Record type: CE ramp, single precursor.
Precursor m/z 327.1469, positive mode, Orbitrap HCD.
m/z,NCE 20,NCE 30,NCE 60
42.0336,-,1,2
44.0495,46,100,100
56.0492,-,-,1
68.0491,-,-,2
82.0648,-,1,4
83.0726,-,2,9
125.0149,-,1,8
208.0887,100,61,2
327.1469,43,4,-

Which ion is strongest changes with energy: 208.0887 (C12H15ClN+) at the low end, 44.0495 (C2H6N+) at the high end.
{"adduct": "[M+H]+", "fragments": "208.0887 C12H15ClN+, 44.0495 C2H6N+", "formula": "C16H23ClN2O3", "smiles": "COC(=O)NCCOC(c1cccc(Cl)c1)C1CCCNC1"}
